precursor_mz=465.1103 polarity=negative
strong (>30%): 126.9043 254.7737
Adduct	[M+Cl]-
Formula	C17H21F3N6O2S
Instrument	Orbitrap ID-X
Collision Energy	NCE 30
